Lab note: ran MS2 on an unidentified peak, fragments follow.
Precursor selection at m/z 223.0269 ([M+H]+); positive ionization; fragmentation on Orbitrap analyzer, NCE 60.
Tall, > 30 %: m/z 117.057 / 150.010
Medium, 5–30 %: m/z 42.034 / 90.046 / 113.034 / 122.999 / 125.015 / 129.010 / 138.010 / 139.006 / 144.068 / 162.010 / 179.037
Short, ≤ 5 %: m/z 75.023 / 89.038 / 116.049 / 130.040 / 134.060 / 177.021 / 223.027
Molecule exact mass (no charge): 222.0196. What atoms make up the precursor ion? C10H8ClN2O2+. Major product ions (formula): 179.037 C9H8ClN2+, 162.010 C9H5ClN+, 144.068 C9H8N2+, 125.015 C7H6Cl+, 113.034 C4H5N2O2+. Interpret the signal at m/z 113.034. C4H5N2O2+. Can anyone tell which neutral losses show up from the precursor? CO2 (carbon dioxide) to 179.037. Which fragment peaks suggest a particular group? 125.015 = chlorobenzyl. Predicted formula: C10H7ClN2O2. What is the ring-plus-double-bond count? 8. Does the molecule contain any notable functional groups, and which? carboxylic acid; benzene ring; imidazole; aryl chloride. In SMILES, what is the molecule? O=C(O)c1cncn1-c1ccccc1Cl.
